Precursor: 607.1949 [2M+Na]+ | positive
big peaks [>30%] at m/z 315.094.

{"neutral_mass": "292.1035", "formula": "C12H15F3N2O3", "instrument": "Bruker timsTOF Pro 2", "collision_energy": "20 eV", "ccs": "220.2"}
